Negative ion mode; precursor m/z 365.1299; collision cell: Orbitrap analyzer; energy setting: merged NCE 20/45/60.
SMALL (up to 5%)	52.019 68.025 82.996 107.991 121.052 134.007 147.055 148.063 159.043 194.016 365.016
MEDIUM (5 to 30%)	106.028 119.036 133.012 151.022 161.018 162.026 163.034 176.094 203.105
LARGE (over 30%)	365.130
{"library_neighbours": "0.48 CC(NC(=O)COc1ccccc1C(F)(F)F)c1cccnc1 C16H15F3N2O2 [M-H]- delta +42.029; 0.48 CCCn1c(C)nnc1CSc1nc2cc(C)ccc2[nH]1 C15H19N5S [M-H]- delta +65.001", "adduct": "[M-H]-", "formula": "C17H18N8S", "fragments": "203.105 C9H11N6-; 163.034 C8H7N2S-; 161.018 C8H5N2S-", "name": "1-{[3-(THIOPHEN-2-YL)-1H-PYRAZOL-4-YL]METHYL}-4-{[1,2,4]TRIAZOLO[4,3-B]PYRIDAZIN-7-YL}PIPERAZINE", "smiles": "c1csc(-c2[nH]ncc2CN2CCN(c3cnn4cnnc4c3)CC2)c1"}
